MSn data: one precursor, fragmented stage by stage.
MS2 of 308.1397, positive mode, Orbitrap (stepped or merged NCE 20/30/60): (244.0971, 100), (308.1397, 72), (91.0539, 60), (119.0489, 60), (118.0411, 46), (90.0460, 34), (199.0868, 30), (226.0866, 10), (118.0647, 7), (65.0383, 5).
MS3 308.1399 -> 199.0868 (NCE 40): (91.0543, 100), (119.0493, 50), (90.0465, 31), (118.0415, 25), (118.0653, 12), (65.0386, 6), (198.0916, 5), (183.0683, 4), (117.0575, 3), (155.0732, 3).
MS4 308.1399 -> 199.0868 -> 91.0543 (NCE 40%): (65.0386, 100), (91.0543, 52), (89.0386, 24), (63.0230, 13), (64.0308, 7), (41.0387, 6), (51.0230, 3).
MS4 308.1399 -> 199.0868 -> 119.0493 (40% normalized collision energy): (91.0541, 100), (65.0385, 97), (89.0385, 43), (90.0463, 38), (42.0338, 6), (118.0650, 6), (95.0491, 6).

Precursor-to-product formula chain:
C18H18N3O2+ -(C6H7NO)-> C12H11N2O+ -(C5H4N2O)-> C7H7+
C18H18N3O2+ -(C6H7NO)-> C12H11N2O+ -(C4H4N2)-> C8H7O+
ADDUCT	[M+H]+
FORMULA	C18H17N3O2
SMILES	Cc1ccc(OCc2cccc(C(=O)N3CC(C#N)C3)c2)cn1
